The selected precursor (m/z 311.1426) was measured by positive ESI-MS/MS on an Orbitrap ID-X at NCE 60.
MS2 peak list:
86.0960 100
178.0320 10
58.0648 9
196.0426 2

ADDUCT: [M+H]+
FORMULA: C15H22N2O3S
SMILES: O(C)C(=O)c1c(NC(=O)CN(CC)CC)sc2c1CCC2
NAME: methyl 2-{[(diethylamino)acetyl]amino}-5,6-dihydro-4H-cyclopenta[b]thiophene-3-carboxylate
